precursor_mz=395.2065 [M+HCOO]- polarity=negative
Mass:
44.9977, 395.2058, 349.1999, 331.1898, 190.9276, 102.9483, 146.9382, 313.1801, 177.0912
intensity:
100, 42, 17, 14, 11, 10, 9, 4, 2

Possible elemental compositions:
C14H31N4O4P (0.0 ppm), C21H31FOS (+0.9 ppm), C20H30O5 (-2.9 ppm), C16H26F4N4 (-3.0 ppm), C18H29F3O3 (+4.0 ppm); 12 CHNOPSFCl formulas within 5 ppm
Molecular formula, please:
C20H30O5
Can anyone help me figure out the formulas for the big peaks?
349.1999 C20H29O5-; 331.1898 C20H27O4-; 313.1801 C20H25O3-
Class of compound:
Lipids and lipid-like molecules > Prenol lipids > Diterpenoids
Give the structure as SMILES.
C=C1C(=O)C23C(O)CC4C(C)(C)CCC(O)C4(CO)C2CCC1C3O
Which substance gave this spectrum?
kamebakaurin
Instrument:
Orbitrap ID-X
CE:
merged NCE 20/30/60
